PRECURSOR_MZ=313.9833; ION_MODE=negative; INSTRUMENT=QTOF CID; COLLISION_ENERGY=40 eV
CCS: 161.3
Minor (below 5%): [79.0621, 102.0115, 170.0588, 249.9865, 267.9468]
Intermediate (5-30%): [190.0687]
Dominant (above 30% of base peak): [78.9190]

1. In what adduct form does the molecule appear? [M-H]-
2. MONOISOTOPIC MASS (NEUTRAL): 314.9906
3. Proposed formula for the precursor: C12H10BrFNO3-
4. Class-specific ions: 78.9190 = bromide
5. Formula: C12H11BrFNO3
6. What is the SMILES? O=C(O)C1CCCN1C(=O)c1cc(F)cc(Br)c1
